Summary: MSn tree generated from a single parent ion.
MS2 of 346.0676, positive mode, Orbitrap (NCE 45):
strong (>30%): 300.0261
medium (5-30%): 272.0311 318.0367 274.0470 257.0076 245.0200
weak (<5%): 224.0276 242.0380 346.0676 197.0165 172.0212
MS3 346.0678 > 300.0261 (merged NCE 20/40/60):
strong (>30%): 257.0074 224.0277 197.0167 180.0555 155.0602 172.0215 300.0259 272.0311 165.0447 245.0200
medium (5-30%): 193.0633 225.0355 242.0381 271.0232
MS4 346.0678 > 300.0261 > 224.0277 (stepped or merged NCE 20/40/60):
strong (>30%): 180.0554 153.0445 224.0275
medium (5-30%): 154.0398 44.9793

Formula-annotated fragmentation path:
C16H16N3O2S2+ -(C2H6O)-> C14H10N3OS2+ -(C2H4OS)-> C12H6N3S+
ADDUCT	[M+H]+
FORMULA	C16H15N3O2S2
SMILES	c1(C(=O)OCC)sc2nc(SC)nc(-c3ccccc3)c2c1N
